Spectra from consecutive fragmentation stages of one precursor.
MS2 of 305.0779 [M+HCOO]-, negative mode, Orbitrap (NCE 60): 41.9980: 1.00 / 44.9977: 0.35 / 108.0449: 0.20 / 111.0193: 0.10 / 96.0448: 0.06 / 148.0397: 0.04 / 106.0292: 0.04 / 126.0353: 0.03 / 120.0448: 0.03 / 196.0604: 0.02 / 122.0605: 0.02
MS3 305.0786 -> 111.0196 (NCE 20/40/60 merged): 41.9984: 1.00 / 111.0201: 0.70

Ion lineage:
C11H14FN2O7- -(C7H11FO5)-> C4H3N2O2-
Assigned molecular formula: C10H13FN2O5
Assigned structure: CC1(F)C(O)C(CO)OC1n1ccc(=O)[nH]c1=O
